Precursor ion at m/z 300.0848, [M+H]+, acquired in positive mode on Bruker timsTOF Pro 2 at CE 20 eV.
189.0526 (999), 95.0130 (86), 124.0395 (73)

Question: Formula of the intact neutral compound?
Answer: C14H12F3NO3
Question: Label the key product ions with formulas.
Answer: 189.0526 C9H8F3O+, 124.0395 C6H6NO2+, 95.0130 C5H3O2+
Question: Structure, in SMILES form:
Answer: O=C(NCc1ccc(OCC(F)(F)F)cc1)c1ccco1
Question: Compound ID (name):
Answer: N-{[4-(2,2,2-trifluoroethoxy)phenyl]methyl}furan-2-carboxamide
